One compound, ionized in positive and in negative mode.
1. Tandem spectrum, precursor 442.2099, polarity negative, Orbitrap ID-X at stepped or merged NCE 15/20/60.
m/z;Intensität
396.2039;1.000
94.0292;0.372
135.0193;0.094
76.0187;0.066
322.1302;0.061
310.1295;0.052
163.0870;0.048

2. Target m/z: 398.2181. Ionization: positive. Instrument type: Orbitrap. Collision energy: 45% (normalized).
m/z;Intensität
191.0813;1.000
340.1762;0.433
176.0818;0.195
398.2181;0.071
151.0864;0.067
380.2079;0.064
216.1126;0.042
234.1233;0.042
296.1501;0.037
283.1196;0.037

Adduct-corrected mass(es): 397.2117 from 442.2099 as [M+HCOO]-; 397.2108 from 398.2181 as [M+H]+.
{"formula": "C21H27N5O3", "fragments": "from the [M+HCOO]- precursor, 396.2039 C21H26N5O3-, 322.1302 C17H16N5O2-, 310.1295 C16H16N5O2-, 163.0870 C9H11N2O-, 76.0187 C5H2N-", "smiles": "CC1CN(c2ccc(NC(=O)c3ccc(N4CCOCC4)nc3)cn2)CC(C)O1"}
